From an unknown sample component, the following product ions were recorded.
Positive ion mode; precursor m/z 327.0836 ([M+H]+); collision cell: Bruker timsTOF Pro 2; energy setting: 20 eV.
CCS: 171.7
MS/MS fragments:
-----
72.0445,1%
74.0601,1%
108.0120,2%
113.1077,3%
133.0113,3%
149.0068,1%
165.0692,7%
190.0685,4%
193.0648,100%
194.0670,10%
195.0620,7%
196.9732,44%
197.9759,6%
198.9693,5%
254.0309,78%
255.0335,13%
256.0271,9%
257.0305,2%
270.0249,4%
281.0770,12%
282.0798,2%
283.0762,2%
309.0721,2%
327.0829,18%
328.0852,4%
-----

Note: [M+H]+ assumed; M = 327.0836 - 1.0073 = 326.0763 Da.
Taking C14H18N2O3S2 from the 83 candidates at 10 ppm (+1.3 ppm error, RDBE 7).
Main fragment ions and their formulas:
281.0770 C13H17N2OS2+, loss of CH2O2
270.0249 C11H12NO3S2+, loss of C3H7N
254.0309 C11H12NO2S2+, loss of C3H7NO
196.9732 C8H5O2S2+, loss of C6H14N2O
165.0692 C5H13N2O2S+, loss of C9H6OS
133.0113 C8H5S+, loss of C6H14N2O3S
Fragments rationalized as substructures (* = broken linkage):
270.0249 *CC(NS(=O)(=O)c1cc2ccccc2s1)C(*)=O
254.0309 *C(CC)NS(=O)(=O)c1cc2ccccc2s1
196.9732 *S(=O)(=O)c1cc2ccccc2s1
133.0113 *c1cc2ccccc2s1
Structure: CCC(NS(=O)(=O)c1cc2ccccc2s1)C(=O)N(C)C (C14H18N2O3S2).
